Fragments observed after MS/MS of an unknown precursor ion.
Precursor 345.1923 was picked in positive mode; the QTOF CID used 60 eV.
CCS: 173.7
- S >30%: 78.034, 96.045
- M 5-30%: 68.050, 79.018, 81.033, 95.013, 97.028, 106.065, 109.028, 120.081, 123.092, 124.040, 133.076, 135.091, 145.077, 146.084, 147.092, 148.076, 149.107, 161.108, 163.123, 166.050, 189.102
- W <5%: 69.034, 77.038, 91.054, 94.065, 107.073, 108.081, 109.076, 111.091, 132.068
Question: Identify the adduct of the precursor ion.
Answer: [M+H]+
Question: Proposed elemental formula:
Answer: C18H24N4O3
Question: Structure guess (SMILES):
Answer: CC(=O)NCc1ccc(C(=O)N2CCCC2c2c(C)nn(C)c2C)o1
